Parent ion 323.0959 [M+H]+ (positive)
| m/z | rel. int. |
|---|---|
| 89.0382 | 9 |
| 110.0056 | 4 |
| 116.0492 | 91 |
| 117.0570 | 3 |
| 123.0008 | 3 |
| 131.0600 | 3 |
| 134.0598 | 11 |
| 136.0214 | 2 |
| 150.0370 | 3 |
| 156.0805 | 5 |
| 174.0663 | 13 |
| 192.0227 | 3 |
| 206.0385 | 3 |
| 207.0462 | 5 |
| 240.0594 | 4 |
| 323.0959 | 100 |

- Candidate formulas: C17H14N4OS (-0.6 ppm), C11H13F3N4O4 (-0.8 ppm), C14H12F2N4O3 (+2.7 ppm), C13H17ClF2N2O3 (-3.0 ppm), C19H15ClN2O (+4.1 ppm); 34 CHNOPSFCl formulas within 5 ppm
- Which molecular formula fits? C17H14N4OS
- What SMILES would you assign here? N#Cc1ccccc1Cn1nc(-c2cccs2)n(C2CC2)c1=O
- Instrument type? Orbitrap ID-X
- Energy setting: merged NCE 20/45/60
